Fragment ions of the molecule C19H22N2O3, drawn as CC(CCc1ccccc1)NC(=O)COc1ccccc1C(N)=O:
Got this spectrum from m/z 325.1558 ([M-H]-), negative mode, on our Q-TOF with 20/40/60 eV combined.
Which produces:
Product m/z	int	annotation
92.0509	24	C6H6N-
117.0464	6
118.0304	5	C7H4NO-
118.0666	17
136.0405	23	C7H6NO2-
208.1130	8
224.1438	15	C16H18N-
249.1398	9
267.1503	9	C17H19N2O-
268.1349	100	C17H18NO2-
282.1498	6	C18H20NO2-
325.1562	50	C19H21N2O3-
CCS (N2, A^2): 180.8
